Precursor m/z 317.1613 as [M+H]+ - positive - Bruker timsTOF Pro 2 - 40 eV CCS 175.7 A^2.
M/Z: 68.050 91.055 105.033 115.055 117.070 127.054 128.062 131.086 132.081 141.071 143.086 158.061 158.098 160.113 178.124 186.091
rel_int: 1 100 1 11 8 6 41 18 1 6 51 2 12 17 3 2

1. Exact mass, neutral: 316.1535
2. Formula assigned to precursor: C16H21N4O3+
3. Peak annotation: 143.086 C11H11+, 128.062 C10H8+, 91.055 C7H7+
4. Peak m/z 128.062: C10H8+
5. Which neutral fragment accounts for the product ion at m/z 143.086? C5H10N4O3
6. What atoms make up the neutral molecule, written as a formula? C16H20N4O3
7. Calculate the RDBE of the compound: 9
8. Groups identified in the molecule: alcohol; urea; benzene ring; pyrrolidine
9. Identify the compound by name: 3-(hydroxymethyl)-N-[(4-methyl-1,2,5-oxadiazol-3-yl)methyl]-3-phenylpyrrolidine-1-carboxamide
10. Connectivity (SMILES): Cc1nonc1CNC(=O)N1CCC(CO)(c2ccccc2)C1
